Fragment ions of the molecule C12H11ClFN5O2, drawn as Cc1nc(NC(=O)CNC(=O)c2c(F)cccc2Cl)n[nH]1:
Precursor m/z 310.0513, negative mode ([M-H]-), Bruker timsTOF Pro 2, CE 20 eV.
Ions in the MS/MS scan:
310.0506 (I=16)
180.0528 (I=100)
166.0068 (I=4)
137.0471 (I=8)
128.9915 (I=2)
123.0313 (I=10)
CCS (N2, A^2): 172.9
